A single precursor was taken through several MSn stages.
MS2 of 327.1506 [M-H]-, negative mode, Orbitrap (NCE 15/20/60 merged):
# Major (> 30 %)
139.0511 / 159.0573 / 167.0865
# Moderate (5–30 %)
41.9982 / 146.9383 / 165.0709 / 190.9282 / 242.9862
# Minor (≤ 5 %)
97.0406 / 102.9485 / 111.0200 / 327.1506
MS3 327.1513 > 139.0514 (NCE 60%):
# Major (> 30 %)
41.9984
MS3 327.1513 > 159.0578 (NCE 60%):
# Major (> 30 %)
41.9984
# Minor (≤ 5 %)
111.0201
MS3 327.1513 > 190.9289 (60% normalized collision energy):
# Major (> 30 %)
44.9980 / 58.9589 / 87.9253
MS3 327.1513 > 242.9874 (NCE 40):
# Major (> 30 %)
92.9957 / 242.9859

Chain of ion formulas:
C19H20FN2O2- -(C13H13F)-> C6H7N2O2-
C19H20FN2O2- -(C13H12)-> C6H8FN2O2-
1. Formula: C19H21FN2O2
2. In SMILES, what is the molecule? CC(NC(=O)C(c1ccccc1)c1ccccc1)C(=O)NCCF
